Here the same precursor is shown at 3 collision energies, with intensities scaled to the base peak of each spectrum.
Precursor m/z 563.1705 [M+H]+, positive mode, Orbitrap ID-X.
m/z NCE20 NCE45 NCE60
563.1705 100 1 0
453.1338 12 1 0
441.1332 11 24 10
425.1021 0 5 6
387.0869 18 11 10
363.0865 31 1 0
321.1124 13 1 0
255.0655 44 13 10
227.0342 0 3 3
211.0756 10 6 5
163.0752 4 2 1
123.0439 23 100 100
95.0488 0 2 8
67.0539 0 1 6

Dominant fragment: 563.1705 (C34H27O8+) at low energy, 123.0439 (C7H7O2+) at high energy.
Fragments: 453.1338 C28H21O6+; 441.1332 C27H21O6+; 387.0869 C23H15O6+; 363.0865 C21H15O6+; 321.1124 C20H17O4+; 255.0655 C15H11O4+; 123.0439 C7H7O2+
Formula: C34H26O8
Np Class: Shikimates and Phenylpropanoids > Isoflavonoids > 2-arylbenzofurans
Smiles: CC1=CC2c3c(O)cc(-c4cc5ccc(O)cc5o4)cc3OC3(c4ccc(O)cc4O)Oc4cc(O)ccc4C(C1)C23
Name: Albanol A
